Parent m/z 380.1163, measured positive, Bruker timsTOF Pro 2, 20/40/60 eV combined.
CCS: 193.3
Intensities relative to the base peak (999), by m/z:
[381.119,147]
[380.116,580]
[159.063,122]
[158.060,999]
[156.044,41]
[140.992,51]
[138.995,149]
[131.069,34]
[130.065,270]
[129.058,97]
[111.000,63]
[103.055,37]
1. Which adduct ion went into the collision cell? [M+H]+
2. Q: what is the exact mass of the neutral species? 379.1088
3. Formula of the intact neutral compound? C21H18ClN3O2
4. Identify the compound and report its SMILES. O=C(c1ccc(Cl)cc1)N1CCN(C(=O)c2cccc3ncccc23)CC1
